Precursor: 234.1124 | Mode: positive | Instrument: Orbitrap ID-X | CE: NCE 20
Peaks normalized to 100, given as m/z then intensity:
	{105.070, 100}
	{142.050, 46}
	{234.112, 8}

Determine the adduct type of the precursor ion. [M+H]+. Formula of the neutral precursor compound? C13H15NO3. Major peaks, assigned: 142.050 C6H8NO3+; 105.070 C8H9+. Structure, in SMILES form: Cc1ccc(CN2CC(C(=O)O)CC2=O)cc1.
